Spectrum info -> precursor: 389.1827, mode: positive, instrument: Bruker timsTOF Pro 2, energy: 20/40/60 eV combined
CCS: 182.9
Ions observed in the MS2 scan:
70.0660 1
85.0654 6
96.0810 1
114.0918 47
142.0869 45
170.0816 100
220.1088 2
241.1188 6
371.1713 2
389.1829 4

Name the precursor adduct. [M+H]+. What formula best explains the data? C19H24N4O5. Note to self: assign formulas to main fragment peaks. 170.0816 C8H12NO3+, 142.0869 C7H12NO2+, 114.0918 C6H12NO+. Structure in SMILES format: C(C)(NC(=O)CN1CCCCC(O)C1=O)c1nc(-c2ccccc2OC)no1.
